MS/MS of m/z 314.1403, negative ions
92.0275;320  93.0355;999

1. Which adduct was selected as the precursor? [M-H]-
2. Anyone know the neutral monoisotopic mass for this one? 315.1471
3. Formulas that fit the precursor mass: C10H23ClFN5O3 (+0.7 ppm), C13H24F3NO2S (-1.3 ppm), C18H21NO4 (+1.6 ppm), C15H25NO4S (-9.1 ppm), C13H19F2N5O2 (-9.9 ppm); 35 CHNOPSFCl formulas within 10 ppm
4. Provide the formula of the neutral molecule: C18H21NO4
5. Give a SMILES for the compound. O=C(O)c1ccc(OCCNC(=O)C2CC3CC2C2CC32)cc1
6. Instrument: Bruker timsTOF Pro 2
7. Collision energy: 60 eV
8. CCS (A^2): 179.2
